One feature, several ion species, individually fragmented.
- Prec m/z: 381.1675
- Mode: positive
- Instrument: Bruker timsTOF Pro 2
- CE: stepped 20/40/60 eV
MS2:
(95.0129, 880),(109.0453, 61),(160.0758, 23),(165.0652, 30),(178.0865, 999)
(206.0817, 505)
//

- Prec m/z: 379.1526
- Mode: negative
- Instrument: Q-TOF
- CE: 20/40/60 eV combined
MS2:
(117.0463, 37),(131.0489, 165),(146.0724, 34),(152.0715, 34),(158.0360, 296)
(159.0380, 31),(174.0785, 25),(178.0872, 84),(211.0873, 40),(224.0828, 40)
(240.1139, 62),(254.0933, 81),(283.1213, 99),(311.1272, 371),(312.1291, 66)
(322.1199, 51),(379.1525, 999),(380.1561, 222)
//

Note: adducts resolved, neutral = 380.1602 from 381.1675 as [M+H]+, 380.1599 from 379.1526 as [M-H]-.
Formula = C19H20N6O3
Fragments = from the [M+H]+ precursor, 206.0817 C11H12NO3+, 178.0865 C10H12NO2+, 95.0129 C5H3O2+
Smiles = Cn1nnnc1-c1cccc(NC(=O)C2CCCCN2C(=O)c2ccco2)c1
